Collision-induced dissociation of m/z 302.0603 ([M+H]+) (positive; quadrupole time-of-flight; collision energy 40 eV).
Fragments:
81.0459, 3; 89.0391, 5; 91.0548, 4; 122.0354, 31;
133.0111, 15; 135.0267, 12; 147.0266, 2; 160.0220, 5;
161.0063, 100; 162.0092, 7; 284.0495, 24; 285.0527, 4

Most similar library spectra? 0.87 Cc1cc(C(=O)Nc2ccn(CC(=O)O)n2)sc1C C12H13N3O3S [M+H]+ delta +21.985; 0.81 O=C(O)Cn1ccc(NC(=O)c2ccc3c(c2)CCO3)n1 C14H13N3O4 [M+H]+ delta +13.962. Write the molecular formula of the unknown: C14H11N3O3S. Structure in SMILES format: O=C(O)Cn1ccc(NC(=O)c2cc3ccccc3s2)n1.
